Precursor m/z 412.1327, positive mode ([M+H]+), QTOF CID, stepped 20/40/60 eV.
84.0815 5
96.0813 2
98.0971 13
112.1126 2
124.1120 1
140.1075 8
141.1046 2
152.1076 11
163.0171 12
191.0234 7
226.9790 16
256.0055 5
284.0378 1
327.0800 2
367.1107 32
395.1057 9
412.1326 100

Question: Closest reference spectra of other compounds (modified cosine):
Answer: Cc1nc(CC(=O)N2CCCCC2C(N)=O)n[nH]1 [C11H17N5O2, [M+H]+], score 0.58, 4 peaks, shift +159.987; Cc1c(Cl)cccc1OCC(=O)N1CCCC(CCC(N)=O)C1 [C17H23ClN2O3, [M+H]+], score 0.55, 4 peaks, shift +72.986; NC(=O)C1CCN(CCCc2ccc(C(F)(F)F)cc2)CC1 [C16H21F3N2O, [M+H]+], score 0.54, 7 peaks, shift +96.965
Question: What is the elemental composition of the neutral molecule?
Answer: C16H21F4N3O3S
Question: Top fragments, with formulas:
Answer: 395.1057 C16H19F4N2O3S+; 367.1107 C15H19F4N2O2S+; 256.0055 C8H6F4NO2S+; 226.9790 C7H3F4O2S+; 140.1075 C8H14NO+; 98.0971 C6H12N+; 84.0815 C5H10N+
Question: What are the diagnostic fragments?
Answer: 84.0815 = tetrahydropyridinium (piperidine type)
Question: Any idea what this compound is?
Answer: 1-{3-[4-fluoro-3-(trifluoromethyl)benzenesulfonamido]propyl}piperidine-3-carboxamide
Question: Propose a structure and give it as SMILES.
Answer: NC(=O)C1CCCN(CCCNS(=O)(=O)c2ccc(F)c(C(F)(F)F)c2)C1
